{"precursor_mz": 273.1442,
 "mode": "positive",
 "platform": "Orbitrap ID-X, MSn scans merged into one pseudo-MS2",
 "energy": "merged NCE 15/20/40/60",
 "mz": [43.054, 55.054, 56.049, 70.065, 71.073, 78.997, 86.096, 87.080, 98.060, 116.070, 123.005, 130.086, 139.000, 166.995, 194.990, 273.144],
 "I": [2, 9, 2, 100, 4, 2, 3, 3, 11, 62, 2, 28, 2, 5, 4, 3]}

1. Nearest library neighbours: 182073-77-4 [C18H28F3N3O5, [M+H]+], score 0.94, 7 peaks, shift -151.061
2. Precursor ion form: [M+H]+
3. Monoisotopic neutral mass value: 272.1372
4. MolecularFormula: C12H20N2O5
5. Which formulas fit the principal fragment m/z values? 130.086 C6H12NO2+, 116.070 C5H10NO2+, 70.065 C4H8N+
6. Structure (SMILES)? COC(=O)NC(C(=O)N1CCCC1C(=O)O)C(C)C
